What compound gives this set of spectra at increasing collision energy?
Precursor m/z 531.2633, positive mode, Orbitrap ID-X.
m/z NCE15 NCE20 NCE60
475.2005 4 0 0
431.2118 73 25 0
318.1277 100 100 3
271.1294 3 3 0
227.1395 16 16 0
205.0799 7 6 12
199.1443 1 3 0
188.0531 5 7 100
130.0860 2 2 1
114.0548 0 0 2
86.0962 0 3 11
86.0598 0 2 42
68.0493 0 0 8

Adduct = [M+H]+
Formula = C27H38N4O5S
Smiles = Cc1ncsc1-c1ccc(CNC(=O)C2CC(O)CN2C(=O)C(NC(=O)OC(C)(C)C)C(C)(C)C)cc1
Name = (S,R,S)-AHPC-Boc
